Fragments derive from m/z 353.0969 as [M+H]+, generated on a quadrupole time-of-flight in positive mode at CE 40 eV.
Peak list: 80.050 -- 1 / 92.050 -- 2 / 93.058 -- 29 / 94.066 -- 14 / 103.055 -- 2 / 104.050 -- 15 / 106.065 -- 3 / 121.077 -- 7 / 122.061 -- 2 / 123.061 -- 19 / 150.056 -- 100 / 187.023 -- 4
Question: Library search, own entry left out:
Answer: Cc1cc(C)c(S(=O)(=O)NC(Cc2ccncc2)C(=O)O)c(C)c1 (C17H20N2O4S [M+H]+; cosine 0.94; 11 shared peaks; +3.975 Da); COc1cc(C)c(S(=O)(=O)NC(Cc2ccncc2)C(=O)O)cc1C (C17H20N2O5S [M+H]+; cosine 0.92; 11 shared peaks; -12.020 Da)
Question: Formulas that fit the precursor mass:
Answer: C16H17FN2O4S (+0.9 ppm), C13H18F2N2O5S (-2.3 ppm), C10H21N6O2PS2 (-2.5 ppm), C16H17F5OS (-6.8 ppm); 116 CHNOPSFCl formulas within 10 ppm
Question: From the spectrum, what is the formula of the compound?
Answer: C16H17FN2O4S
Question: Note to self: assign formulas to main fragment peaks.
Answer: 187.023 C8H8FO2S+; 123.061 C8H8F+; 106.065 C7H8N+; 104.050 C7H6N+
Question: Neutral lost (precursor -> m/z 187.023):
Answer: C8H10N2O2
Question: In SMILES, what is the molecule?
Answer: Cc1cc(S(=O)(=O)NC(Cc2ccncc2)C(=O)O)cc(C)c1F
